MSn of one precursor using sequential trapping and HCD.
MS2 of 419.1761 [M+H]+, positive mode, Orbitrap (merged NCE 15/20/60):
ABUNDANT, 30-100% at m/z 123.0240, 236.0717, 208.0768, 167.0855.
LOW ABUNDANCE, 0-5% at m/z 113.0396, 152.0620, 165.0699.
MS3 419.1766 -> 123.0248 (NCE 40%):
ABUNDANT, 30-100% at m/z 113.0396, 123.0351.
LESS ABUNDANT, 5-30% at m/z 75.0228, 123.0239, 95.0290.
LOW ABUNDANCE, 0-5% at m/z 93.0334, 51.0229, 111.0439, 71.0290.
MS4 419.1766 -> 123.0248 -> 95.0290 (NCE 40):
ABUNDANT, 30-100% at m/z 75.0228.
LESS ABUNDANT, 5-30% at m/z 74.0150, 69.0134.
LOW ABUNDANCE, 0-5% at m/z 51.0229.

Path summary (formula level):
C25H24FN2O3+ -(C18H20N2O2)-> C7H4FO+ -(CO)-> C6H4F+
{"formula": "C25H23FN2O3", "smiles": "O=C(NCc1ccc(-c2ccccc2)cc1)C1CC(O)CN1C(=O)c1ccc(F)cc1"}
